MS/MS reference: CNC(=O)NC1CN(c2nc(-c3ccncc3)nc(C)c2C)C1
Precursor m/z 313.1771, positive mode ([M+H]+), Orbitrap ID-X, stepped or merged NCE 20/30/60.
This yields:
high (30-100%): [201.113 213.113 282.135 313.177]
mid (5-30%): [56.049 113.071 143.060 239.129]
